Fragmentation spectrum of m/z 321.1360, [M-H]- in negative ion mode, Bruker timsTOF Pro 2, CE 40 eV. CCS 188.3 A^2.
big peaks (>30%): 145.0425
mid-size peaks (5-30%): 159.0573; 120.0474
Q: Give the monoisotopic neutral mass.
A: 322.1430
Q: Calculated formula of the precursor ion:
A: C18H17N4O2-
Q: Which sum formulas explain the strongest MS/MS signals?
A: 159.0573 C9H7N2O-; 145.0425 C8H5N2O-; 120.0474 C7H6NO-
Q: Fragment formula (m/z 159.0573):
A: C9H7N2O-
Q: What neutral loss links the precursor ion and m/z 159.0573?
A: C9H10N2O
Q: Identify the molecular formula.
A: C18H18N4O2
Q: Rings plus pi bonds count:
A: 12
Q: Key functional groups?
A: amide, aniline nitrogen, benzene ring
Q: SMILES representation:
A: Cc1cccc(C(=O)NCCNc2noc(-c3ccccc3)n2)c1
